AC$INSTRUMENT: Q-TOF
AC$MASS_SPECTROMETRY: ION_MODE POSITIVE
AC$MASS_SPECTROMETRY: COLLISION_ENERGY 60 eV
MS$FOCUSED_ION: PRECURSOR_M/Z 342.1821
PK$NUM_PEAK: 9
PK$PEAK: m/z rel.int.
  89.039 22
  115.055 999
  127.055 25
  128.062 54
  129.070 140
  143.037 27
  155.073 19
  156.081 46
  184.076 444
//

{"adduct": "[M+H]+", "formula": "C19H23N3O3", "smiles": "Cn1c(C(=O)NCC2(C(N)=O)CCOCC2)ccc1-c1ccccc1"}
